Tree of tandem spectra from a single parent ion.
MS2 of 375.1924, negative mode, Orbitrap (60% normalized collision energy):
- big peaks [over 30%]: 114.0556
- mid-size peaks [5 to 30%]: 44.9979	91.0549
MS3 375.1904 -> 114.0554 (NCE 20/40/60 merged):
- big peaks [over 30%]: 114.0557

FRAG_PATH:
C20H27N2O5- -(C15H19NO3)-> C5H8NO2-
Adduct: [M-H]-
Formula: C20H28N2O5
Smiles: CCOC(=O)C(CCc1ccccc1)NC(C)C(=O)N1CCCC1C(=O)O
Name: enalapril
